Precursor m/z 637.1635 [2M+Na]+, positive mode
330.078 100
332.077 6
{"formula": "C15H17NO4S", "precursor_ion": "C30H34N2NaO8S2+", "fragments": "330.078 C15H17NNaO4S+", "instrument": "Bruker timsTOF Pro 2", "collision_energy": "20/40/60 eV combined", "ccs": "250.5"}
